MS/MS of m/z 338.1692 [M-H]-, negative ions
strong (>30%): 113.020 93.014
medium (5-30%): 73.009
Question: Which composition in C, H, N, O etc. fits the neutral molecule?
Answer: C17H23F2N3O2
Question: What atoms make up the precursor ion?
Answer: C17H22F2N3O2-
Question: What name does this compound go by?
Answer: 2-(3,4-difluorophenyl)-N-methyl-2-[2-(4-methylpiperidin-1-yl)acetamido]acetamide
Question: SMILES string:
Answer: CNC(=O)C(NC(=O)CN1CCC(C)CC1)c1ccc(F)c(F)c1
Question: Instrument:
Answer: Bruker timsTOF Pro 2
Question: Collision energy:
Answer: 60 eV
Question: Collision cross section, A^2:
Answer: 183.3
